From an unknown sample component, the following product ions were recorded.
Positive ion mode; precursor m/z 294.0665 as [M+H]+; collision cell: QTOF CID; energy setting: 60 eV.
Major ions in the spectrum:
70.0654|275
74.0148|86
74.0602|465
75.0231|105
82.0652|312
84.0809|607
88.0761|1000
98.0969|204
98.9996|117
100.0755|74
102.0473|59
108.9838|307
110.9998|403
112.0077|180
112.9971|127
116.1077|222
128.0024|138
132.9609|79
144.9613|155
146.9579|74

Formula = C12H17Cl2NO3
Smiles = CN(CCO)CC(O)COc1c(Cl)cccc1Cl
